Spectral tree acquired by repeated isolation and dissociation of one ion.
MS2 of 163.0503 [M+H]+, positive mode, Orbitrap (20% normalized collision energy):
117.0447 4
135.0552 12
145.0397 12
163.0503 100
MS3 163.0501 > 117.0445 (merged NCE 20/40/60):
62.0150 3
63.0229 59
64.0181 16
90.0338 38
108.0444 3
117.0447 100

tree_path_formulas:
C8H7N2O2+ -(CH2O2)-> C7H5N2+
Which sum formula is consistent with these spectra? C8H6N2O2. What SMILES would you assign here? O=C(O)c1cc2cccn2cn1.
